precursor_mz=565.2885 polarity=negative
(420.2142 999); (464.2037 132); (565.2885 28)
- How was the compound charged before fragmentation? [M-H]-
- What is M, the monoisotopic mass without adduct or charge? 566.2965
- Formula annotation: C28H38N8O5
- Precursor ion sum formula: C28H37N8O5-
- Assigned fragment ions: 464.2037 C23H26N7O4-; 420.2142 C22H26N7O2-
- Name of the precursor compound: HDACs/mTOR Inhibitor 1
- Structure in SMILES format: CC1CN(C(=O)Nc2ccc(-c3nc(N4CCOCC4)c4cnn(CCCCCCC(=O)NO)c4n3)cc2)CCO1
- Which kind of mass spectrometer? Orbitrap ID-X
- Energy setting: 20% (normalized)
